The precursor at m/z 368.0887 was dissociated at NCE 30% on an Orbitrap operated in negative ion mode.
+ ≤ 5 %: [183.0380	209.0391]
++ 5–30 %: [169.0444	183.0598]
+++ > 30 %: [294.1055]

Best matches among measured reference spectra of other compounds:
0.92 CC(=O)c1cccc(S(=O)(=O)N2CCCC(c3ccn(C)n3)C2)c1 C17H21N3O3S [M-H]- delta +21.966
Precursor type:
[M-H]-
What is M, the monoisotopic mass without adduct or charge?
369.0959
Candidate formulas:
C16H17F2N3O3S (+0.3 ppm), C24H13F2NO (-1.5 ppm), C9H21ClFN3O9 (+2.6 ppm); 61 CHNOPSFCl formulas within 5 ppm
Suggest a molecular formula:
C16H17F2N3O3S
Major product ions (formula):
209.0391 C9H9N2O2S-, 183.0598 C8H11N2OS-, 169.0444 C7H9N2OS-
2D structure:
CCCc1cc(=O)[nH]c(SCC(=O)Nc2ccc(OC(F)F)cc2)n1
Give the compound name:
MMP-9-IN-1
